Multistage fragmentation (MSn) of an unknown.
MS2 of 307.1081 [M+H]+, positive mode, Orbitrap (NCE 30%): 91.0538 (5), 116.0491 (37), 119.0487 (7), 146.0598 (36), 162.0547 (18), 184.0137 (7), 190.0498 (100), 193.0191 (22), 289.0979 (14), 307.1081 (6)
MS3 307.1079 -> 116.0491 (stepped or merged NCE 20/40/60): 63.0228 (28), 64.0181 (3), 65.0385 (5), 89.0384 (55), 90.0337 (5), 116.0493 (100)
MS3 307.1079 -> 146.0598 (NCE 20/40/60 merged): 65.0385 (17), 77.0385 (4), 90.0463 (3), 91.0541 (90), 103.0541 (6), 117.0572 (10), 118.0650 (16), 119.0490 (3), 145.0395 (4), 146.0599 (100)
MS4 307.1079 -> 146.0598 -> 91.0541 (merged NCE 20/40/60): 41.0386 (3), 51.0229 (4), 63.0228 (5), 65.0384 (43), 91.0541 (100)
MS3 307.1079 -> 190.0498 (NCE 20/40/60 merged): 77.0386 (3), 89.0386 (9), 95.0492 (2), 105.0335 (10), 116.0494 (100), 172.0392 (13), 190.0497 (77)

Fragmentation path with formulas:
C18H15N2O3+ -(C10H9NO3)-> C8H6N+
C18H15N2O3+ -(C9H7NO2)-> C9H8NO+ -(C2HNO)-> C7H7+
{"formula": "C18H14N2O3", "smiles": "CC(=O)c1cccc(NC(=O)c2ncc(-c3ccccc3)o2)c1"}
